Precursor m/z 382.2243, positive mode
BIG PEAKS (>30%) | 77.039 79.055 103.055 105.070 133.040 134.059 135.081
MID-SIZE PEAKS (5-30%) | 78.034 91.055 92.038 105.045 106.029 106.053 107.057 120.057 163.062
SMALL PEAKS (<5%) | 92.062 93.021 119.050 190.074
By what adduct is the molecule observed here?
[M+H]+
Based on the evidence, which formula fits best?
C21H27N5O2
Fragment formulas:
135.081 C9H11O+, 105.070 C8H9+, 103.055 C8H7+, 79.055 C6H7+, 77.039 C6H5+
What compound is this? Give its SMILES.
COc1ccc(CCN(CC(C)(C)C)C(=O)c2cnc3c(c2)nnn3C)cc1
Which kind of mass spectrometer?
Bruker timsTOF Pro 2
Collision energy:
60 eV
Collision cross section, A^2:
190.1
